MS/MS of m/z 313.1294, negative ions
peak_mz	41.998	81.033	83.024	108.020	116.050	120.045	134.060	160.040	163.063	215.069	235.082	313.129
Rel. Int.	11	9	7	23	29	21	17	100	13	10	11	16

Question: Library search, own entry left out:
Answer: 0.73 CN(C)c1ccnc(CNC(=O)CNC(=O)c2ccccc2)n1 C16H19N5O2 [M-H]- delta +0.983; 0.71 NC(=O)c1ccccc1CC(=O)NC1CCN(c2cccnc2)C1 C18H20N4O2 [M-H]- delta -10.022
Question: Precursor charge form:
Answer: [M-H]-
Question: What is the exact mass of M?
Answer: 314.1379
Question: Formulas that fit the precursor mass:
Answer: C16H21ClF2N2 (+1.7 ppm), C13H22ClF3N2O (-1.9 ppm), C16H18N4O3 (-3.9 ppm), C16H23FO3S (+4.7 ppm); 22 CHNOPSFCl formulas within 5 ppm
Question: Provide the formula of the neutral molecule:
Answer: C16H18N4O3
Question: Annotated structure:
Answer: O=C(CNC(=O)c1ccccc1)Nc1cnn(C2CCOC2)c1
Question: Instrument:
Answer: Orbitrap ID-X
Question: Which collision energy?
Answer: NCE 45%
